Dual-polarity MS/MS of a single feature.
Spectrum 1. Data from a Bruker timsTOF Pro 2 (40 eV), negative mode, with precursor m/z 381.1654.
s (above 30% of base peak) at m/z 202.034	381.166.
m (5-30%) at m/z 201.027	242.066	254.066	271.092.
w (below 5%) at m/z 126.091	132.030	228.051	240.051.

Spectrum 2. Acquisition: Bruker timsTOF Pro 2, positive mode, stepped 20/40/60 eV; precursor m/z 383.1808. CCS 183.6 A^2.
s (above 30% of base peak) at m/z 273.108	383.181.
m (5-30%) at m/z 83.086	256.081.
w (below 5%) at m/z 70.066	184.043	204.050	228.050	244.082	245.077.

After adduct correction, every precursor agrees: 382.1727 from 381.1654 as [M-H]-, 382.1735 from 383.1808 as [M+H]+.
Q: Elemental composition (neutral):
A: C17H21F3N6O
Q: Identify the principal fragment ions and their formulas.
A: from the [M-H]- precursor, 271.092 C10H10F3N6-, 254.066 C10H7F3N5-, 242.066 C9H7F3N5-, 202.034 C6H3F3N5-
Q: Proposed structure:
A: O=C(C1CCCCC1)N1CCC(Nc2nc(C(F)(F)F)nc3[nH]cnc23)C1
